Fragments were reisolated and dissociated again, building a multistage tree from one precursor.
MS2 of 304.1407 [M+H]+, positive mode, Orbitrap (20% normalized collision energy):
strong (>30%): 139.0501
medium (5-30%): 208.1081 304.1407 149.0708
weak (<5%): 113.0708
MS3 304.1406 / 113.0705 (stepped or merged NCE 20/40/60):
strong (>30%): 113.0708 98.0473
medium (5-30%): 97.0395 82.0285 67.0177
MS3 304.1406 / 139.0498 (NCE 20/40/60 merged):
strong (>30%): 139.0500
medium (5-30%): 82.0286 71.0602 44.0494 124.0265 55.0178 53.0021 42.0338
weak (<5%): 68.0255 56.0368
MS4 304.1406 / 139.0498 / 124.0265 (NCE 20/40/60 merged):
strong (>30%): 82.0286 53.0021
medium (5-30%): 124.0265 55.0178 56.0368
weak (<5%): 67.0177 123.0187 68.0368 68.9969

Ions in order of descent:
C14H18N5O3+, minus C9H9N3O2 gives C5H9N2O+
C14H18N5O3+, minus C8H11N3O gives C6H7N2O2+, minus CH3 gives C5H4N2O2+
formula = C14H17N5O3
smiles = O(c1cccnn1)C1CCN(C(=O)c2cn(C)nc2OC)C1
